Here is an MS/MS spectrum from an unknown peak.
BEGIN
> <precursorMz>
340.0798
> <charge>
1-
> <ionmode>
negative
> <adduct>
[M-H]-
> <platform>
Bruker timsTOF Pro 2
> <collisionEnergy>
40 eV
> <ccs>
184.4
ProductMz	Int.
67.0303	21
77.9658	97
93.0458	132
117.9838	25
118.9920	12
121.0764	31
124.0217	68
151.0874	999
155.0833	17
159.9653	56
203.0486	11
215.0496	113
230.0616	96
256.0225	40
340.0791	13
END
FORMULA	C14H19N3O3S2
SMILES	O=S(=O)(NCCc1ccsc1)c1cnn(C2CCOCC2)c1
NAME	1-(oxan-4-yl)-N-[2-(thiophen-3-yl)ethyl]-1H-pyrazole-4-sulfonamide
